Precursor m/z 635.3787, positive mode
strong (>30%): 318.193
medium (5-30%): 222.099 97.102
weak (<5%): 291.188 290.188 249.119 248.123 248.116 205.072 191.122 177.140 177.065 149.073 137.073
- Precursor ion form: [2M+H]+
- Write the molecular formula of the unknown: C16H23N5O2
- formula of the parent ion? C32H47N10O4+
- Proposed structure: Cc1cc(Cn2nnc(C(=O)N3C(C)CCC3(C)C)c2C)on1
- Exam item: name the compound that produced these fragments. 5-methyl-1-[(3-methyl-1,2-oxazol-5-yl)methyl]-4-(2,2,5-trimethylpyrrolidine-1-carbonyl)-1H-1,2,3-triazole
- Which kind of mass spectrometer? Bruker timsTOF Pro 2
- Collision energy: 40 eV
- CCS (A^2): 237.9
